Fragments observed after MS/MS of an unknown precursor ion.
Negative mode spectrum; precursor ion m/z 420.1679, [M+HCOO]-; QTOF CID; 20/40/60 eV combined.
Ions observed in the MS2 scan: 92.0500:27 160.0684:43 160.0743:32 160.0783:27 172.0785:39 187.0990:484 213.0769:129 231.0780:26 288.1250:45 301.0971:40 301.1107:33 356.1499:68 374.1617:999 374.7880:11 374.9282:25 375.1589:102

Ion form [M+HCOO]-; neutral M computed as 420.1679 - 44.9982 = 375.1697.
Only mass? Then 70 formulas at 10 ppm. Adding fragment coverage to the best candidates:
C21H21N5O2 +0.5 ppm, 96%
C13H25N7O4S +2.2 ppm, 97%
C18H22FN5O3 -2.6 ppm, 96%
C16H22ClN9 +2.7 ppm, 96%
C20H26ClN3O2 -4.4 ppm, 96%
Peak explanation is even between C21H21N5O2 and C13H25N7O4S. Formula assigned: C21H21N5O2 (+0.5 ppm, RDBE 14).
Key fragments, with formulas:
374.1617 C21H20N5O2-, loss of formic acid from the adduct (CH2O2)
356.1499 C21H18N5O-, loss of CH4O3
288.1250 C17H14N5-, loss of C5H8O4
213.0769 C11H9N4O-, loss of C11H13NO3
187.0990 C10H11N4-, loss of C12H11NO4
172.0785 C11H10NO-, loss of C11H12N4O3
Proposed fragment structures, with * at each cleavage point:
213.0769 *C(=O)Nc1ccccc1-c1nc(CC)n[nH]1
187.0990 *Nc1ccccc1-c1nc(CC)n[nH]1
Top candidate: 4-cyclopropaneamido-N-[2-(3-ethyl-1H-1,2,4-triazol-5-yl)phenyl]benzamide, C21H21N5O2, SMILES CCc1n[nH]c(-c2ccccc2NC(=O)c2ccc(NC(=O)C3CC3)cc2)n1
